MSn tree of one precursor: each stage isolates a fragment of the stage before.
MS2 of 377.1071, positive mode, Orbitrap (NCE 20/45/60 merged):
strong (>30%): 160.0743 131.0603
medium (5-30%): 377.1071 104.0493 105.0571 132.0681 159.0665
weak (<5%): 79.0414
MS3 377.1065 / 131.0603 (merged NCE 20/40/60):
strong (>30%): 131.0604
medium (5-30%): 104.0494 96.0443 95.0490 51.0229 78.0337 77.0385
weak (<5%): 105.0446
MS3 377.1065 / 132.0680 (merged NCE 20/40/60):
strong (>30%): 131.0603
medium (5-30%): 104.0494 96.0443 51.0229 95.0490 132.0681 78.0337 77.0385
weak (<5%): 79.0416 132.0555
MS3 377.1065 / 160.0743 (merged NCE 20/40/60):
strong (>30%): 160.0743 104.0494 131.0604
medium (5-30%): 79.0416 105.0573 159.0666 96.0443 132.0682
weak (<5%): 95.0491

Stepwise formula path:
C20H17N4O2S+, minus C12H9O2S gives C8H8N4+
Question: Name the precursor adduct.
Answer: [M+H]+
Question: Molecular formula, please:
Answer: C20H16N4O2S
Question: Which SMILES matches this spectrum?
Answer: c1c(NS(=O)(=O)c2cccc(-c3ccccc3)c2)n[nH]c1-c1cccnc1
